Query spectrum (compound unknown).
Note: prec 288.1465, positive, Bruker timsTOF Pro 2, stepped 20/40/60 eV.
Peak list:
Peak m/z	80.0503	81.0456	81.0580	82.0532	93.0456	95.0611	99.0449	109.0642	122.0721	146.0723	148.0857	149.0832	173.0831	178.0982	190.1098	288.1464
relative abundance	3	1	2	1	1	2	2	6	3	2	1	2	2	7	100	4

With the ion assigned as [M+H]+, the free molecule has mass 288.1465 - 1.0073 = 287.1392.
Accurate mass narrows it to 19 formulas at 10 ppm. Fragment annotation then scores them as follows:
C11H18FN5O3 -0.5 ppm, 100%
C12H22N3O3P -2.3 ppm, 100%
C14H17N5O2 +3.5 ppm, 100%
C9H18ClN9 +6.5 ppm, 97%
C9H15F2N9 -9.1 ppm, 97%
Tied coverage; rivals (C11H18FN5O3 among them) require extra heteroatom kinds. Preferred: C14H17N5O2, +3.5 ppm, RDBE 9.
Observed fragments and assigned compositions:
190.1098 C9H12N5+, loss of C5H6O2
178.0982 C9H12N3O+, loss of C5H6N2O
Parts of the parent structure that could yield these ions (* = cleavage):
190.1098 *Nc1cc(C)nn1-c1ccc(C)nn1
Final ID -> Cc1ccc(-n2nc(C)cc2NC(=O)C2CCOC2)nn1 | C14H17N5O2
